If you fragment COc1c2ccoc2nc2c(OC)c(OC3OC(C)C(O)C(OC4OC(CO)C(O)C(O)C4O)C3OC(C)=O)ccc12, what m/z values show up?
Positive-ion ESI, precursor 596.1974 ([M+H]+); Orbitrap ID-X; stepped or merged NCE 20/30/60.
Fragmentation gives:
83.0490 = 2 C5H7O+
85.0282 = 5 C4H5O2+
171.0653 = 4 C8H11O4+
216.0294 = 4
231.0527 = 69 C12H9NO4+
246.0761 = 100 C13H12NO4+
434.1451 = 2 C21H24NO9+
